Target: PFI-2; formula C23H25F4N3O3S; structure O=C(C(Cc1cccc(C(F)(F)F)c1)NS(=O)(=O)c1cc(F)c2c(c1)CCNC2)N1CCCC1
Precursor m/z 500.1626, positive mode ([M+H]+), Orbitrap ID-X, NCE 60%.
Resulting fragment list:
moz = 72.0804 height = 100 id = C4H10N+; moz = 166.0661 height = 54; moz = 150.0711 height = 46 id = C9H9FN+; moz = 123.0601 height = 45 id = C8H8F+; moz = 135.0476 height = 38; moz = 133.0445 height = 20 id = C9H6F+; moz = 149.0632 height = 18; moz = 98.0597 height = 18 id = C5H8NO+
